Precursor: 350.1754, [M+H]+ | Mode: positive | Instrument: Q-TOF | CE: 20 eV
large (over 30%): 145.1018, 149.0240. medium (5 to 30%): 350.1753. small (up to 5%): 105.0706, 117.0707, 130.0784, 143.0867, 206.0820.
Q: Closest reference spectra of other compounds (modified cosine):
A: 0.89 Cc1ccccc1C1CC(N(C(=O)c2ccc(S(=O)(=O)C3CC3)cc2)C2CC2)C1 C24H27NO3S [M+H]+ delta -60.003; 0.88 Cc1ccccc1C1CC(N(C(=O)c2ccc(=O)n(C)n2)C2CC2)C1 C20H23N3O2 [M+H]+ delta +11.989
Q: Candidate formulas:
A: C22H23NO3 (+0.9 ppm), C15H20FN7O2 (+5.4 ppm), C9H25F2N7O3S (-7.6 ppm), C17H21F2N5O (-9.4 ppm); 46 CHNOPSFCl formulas within 10 ppm
Q: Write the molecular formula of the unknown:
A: C22H23NO3
Q: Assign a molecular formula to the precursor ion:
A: C22H24NO3+
Q: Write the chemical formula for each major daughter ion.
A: 206.0820 C11H12NO3+, 149.0240 C8H5O3+, 145.1018 C11H13+, 117.0707 C9H9+, 105.0706 C8H9+
Q: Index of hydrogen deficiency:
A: 12
Q: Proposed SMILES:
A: Cc1ccccc1C1CC(N(C(=O)c2ccc(C(=O)O)cc2)C2CC2)C1
